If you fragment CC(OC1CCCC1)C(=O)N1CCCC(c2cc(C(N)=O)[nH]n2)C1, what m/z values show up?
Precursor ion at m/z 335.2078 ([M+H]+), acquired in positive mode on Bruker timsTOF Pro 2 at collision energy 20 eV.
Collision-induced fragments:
195.124|0.03 <C9H15N4O+>
232.108|0.07 <C12H14N3O2+>
249.134|0.04 <C12H17N4O2+>
250.119|0.49 <C12H16N3O3+>
267.146|1.00 <C12H19N4O3+>
335.208|0.11 <C17H27N4O3+>
